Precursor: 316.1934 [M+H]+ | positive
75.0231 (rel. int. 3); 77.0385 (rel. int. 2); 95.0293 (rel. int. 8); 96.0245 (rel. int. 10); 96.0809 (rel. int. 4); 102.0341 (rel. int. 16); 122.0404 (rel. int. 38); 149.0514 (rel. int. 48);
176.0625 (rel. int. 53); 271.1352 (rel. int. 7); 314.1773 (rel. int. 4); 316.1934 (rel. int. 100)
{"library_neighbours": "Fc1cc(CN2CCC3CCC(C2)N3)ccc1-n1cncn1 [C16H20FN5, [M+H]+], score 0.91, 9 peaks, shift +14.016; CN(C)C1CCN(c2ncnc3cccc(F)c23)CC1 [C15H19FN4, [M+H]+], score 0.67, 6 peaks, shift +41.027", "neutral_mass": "315.1859", "formula": "C17H22FN5", "fragments": "176.0625 C9H7FN3+; 122.0404 C7H5FN+; 102.0341 C7H4N+", "rdbe": "9", "smiles": "n1cnn(-c2ccc(CN3CC4(C)CNCC4(C)C3)cc2F)c1", "instrument": "Bruker timsTOF Pro 2", "collision_energy": "stepped 20/40/60 eV", "ccs": "178.5"}
